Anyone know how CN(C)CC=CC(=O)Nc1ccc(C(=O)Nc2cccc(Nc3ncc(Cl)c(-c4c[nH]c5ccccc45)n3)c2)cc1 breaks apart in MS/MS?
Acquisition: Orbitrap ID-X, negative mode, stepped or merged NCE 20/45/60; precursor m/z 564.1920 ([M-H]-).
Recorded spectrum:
564.1901 83, 453.1222 100, 360.0645 13, 333.0775 3, 251.0930 100, 175.0730 3, 158.0357 4, 141.0456 3, 132.0563 8
